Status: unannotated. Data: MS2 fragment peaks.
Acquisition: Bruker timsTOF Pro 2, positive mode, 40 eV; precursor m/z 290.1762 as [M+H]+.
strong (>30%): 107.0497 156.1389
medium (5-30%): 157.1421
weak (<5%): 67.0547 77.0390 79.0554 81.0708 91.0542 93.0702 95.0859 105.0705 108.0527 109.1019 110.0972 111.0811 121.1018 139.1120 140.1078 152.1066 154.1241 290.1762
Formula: C17H23NO3
Smiles: O=C(Cc1cccc(O)c1)N1CCC2(CCOCC2)CC1
Name: 2-(3-hydroxyphenyl)-1-{3-oxa-9-azaspiro[5.5]undecan-9-yl}ethan-1-one
